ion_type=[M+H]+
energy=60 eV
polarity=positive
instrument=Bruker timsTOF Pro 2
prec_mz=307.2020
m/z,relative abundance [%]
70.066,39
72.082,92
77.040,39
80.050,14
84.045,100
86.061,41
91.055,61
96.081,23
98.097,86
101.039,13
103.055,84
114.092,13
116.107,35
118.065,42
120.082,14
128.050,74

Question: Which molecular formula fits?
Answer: C17H26N2O3
Question: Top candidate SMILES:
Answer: c1ccc(C(CNC(=O)N2CCCOC(C)C2)OCC)cc1
